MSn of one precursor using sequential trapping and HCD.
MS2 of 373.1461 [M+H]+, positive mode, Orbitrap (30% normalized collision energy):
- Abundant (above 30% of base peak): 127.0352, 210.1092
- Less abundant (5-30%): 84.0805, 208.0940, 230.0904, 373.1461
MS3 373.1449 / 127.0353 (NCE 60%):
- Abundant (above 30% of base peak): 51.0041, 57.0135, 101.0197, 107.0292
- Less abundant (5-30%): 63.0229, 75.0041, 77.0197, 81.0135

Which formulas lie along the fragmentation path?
C17H18F5N4+, minus C10H13F3N4 gives C7H5F2+
Assigned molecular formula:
C17H17F5N4
Assigned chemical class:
Organoheterocyclic compounds > Piperidines > Benzylpiperidines
SMILES:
Fc1ccc(CN2CCC(Nc3ccc(C(F)(F)F)nn3)CC2)cc1F
